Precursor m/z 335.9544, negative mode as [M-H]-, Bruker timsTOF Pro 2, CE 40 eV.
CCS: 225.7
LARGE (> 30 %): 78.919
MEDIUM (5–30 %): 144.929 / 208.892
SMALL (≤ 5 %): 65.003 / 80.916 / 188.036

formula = C10H12BrNO5S
groups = carboxylic acid, sulfonamide, pyrrolidine, furan, aryl bromide
smiles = CC1(C(=O)O)CCCN1S(=O)(=O)c1ccc(Br)o1
name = (2R)-1-[(5-bromofuran-2-yl)sulfonyl]-2-methylpyrrolidine-2-carboxylic acid
